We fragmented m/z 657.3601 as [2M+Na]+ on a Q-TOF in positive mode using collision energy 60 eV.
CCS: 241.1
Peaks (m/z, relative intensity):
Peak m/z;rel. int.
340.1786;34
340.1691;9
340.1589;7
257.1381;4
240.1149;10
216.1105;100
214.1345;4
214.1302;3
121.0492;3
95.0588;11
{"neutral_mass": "317.1852", "formula": "C16H23N5O2", "groups": "alcohol; tertiary amine; piperidine; imidazole", "smiles": "Cn1ccnc1CN1CCCC(O)(Cc2nc(C3CC3)no2)C1"}
